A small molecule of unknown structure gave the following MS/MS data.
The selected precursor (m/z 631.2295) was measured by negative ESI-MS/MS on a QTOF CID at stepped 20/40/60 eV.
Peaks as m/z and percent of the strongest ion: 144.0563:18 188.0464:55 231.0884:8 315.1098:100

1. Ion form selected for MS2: [2M-H]-
2. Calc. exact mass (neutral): 316.1172
3. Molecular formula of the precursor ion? C30H31N8O8-
4. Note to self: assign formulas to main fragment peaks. 315.1098 C15H15N4O4-, 231.0884 C11H11N4O2-, 144.0563 C8H6N3-
5. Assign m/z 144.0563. C8H6N3-
6. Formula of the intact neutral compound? C15H16N4O4
7. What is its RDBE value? 10
8. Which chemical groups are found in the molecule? carboxylic acid, amide, benzene ring, morpholine
9. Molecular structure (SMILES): O=C(O)CC1CN(C(=O)c2ccc(-n3cncn3)cc2)CCO1
